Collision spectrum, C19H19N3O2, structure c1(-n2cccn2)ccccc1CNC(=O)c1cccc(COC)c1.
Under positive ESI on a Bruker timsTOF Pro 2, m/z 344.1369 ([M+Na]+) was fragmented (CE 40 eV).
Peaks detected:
(79.054,6) "C6H7+"; (81.071,6); (109.064,100) "C7H9O+"; (118.062,4); (145.052,15); (192.057,4)
(224.033,5); (224.039,16)
Collision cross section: 186.6
